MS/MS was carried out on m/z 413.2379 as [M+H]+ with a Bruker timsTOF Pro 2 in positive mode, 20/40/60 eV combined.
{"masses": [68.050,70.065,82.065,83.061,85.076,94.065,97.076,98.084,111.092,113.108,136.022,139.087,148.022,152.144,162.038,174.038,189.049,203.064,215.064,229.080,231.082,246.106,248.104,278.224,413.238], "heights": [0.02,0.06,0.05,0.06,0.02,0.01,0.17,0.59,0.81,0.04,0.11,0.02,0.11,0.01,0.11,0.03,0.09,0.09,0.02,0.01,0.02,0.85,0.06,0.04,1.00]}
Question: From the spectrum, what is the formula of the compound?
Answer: C23H32N4OS
Question: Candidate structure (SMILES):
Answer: O=C(CN1CCN(Cc2nc3ccccc3s2)CC1)N1CCCC2CCCCC21
